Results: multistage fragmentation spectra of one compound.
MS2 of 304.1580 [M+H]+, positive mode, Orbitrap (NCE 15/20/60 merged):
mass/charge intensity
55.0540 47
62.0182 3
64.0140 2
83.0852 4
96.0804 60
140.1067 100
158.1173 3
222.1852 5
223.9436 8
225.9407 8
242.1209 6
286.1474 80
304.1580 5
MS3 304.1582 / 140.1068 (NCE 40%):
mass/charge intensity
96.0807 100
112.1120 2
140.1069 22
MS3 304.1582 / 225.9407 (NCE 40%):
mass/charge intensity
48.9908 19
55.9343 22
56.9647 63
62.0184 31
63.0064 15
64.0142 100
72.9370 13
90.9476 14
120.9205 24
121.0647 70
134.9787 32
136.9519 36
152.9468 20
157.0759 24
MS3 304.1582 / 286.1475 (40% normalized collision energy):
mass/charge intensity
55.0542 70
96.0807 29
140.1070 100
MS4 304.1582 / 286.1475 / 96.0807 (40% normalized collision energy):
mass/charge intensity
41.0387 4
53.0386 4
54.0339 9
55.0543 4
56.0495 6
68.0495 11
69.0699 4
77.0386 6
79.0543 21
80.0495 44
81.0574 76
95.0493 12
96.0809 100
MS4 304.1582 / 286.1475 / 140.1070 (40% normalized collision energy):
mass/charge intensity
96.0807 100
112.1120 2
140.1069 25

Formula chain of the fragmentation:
C14H26NO4S+, minus C6H12O3S gives C8H14NO+
C14H26NO4S+, minus H2O gives C14H24NO3S+, minus C8H14O3S gives C6H10N+
C14H26NO4S+, minus H2O gives C14H24NO3S+, minus C6H10O2S gives C8H14NO+
Q: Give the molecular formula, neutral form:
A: C14H25NO4S
Q: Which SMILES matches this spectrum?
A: C1CC(CCS(=O)(=O)N2CCCC(CCC(=O)O)C2)C1
